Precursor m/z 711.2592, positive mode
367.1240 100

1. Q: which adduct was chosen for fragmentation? [2M+Na]+
2. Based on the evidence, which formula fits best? C16H19F3N2O3
3. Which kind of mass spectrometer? Bruker timsTOF Pro 2
4. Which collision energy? 40 eV
5. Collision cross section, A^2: 250.6
